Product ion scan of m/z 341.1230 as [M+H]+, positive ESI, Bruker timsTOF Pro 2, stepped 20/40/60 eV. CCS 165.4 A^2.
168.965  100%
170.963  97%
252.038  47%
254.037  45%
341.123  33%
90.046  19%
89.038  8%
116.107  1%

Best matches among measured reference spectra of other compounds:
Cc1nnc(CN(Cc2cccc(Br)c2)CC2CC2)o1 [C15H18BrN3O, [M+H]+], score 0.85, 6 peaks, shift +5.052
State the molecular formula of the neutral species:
C16H25BrN2O
Composition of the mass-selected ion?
C16H26BrN2O+
Top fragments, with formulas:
252.038 C12H15BrN+; 168.965 C7H6Br+; 90.046 C7H6+; 89.038 C7H5+
Lost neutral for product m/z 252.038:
C4H11NO
Q: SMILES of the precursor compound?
CCC(CO)NC1CCN(Cc2ccccc2Br)CC1
